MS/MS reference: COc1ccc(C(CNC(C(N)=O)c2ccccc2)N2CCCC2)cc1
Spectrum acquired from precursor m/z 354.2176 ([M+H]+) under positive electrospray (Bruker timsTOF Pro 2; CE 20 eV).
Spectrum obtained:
low abundance [0-5%] at m/z 72.0810 [C4H10N+] 121.0655 [C8H9O+] 204.1389 [C13H18NO+].
less abundant [5-30%] at m/z 223.1123 [C16H15O+] 238.1231 [C16H16NO+] 266.1179 [C17H16NO2+] 354.2177 [C21H28N3O2+].
abundant [30-100%] at m/z 149.0841 [C9H11NO+] 283.1445 [C17H19N2O2+].
Collision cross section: 188.9
